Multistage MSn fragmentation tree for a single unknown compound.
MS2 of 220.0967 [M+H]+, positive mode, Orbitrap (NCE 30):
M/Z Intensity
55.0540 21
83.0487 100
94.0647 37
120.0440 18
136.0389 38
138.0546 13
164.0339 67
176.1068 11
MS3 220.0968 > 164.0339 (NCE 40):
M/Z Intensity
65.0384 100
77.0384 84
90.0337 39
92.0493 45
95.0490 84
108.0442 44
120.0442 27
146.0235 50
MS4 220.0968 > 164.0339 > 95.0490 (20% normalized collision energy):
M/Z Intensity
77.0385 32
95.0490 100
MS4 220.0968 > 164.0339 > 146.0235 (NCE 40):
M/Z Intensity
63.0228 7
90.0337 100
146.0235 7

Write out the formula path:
C12H14NO3+ -(C4H8)-> C8H6NO3+ -(H2O)-> C8H4NO2+
Q: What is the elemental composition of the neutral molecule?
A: C12H13NO3
Q: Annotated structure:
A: c1cc(NC(=O)C2CC2C)ccc1C(=O)O
